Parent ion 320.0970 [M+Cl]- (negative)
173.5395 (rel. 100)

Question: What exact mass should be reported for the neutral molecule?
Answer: 285.1277
Question: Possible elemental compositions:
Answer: C16H16FN3O (-0.5 ppm), C19H15N3 (+3.5 ppm), C11H16F5N3 (+4.1 ppm), C12H25Cl2NO2 (+4.8 ppm); 11 CHNOPSFCl formulas within 5 ppm
Question: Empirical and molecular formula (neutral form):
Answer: C16H16FN3O
Question: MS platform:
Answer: Orbitrap ID-X
Question: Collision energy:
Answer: stepped or merged NCE 15/20/60
